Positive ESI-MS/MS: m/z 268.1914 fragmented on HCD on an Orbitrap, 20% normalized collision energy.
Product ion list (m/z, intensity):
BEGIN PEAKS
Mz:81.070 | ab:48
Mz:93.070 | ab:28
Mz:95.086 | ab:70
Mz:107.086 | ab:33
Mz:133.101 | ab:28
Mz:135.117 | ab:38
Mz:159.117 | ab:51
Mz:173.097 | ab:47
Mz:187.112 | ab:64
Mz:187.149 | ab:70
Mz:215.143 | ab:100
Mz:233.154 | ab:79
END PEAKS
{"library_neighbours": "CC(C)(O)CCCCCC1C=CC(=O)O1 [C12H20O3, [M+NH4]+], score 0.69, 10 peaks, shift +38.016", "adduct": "[M+NH4]+", "candidate_formulas": "C8H22N6OS (0.0 ppm), C12H23FO4 (-1.9 ppm), C15H22O3 (+2.7 ppm), C13H24F2S (+3.6 ppm)", "formula": "C15H22O3", "class": "Lipids and lipid-like molecules > Prenol lipids > Terpene lactones", "smiles": "C=CC(C)(O)CCC=C(C)C1CC=C(C)C(=O)O1"}
